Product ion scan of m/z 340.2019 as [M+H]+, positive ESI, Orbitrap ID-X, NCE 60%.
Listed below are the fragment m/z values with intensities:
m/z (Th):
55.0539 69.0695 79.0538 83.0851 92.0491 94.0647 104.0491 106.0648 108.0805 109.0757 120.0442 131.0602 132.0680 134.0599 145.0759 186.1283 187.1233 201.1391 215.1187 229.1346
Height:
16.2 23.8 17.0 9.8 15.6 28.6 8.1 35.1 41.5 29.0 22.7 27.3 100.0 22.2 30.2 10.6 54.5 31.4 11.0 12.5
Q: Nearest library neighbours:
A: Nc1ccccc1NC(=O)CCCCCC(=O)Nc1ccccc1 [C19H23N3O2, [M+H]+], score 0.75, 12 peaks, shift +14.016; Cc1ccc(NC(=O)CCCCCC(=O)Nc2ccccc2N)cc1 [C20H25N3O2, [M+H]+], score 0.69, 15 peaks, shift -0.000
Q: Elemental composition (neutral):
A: C20H25N3O2
Q: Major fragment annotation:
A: 187.1233 C12H15N2+, 132.0680 C8H8N2+, 108.0805 C7H10N+
Q: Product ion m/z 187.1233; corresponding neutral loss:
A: C8H11NO2
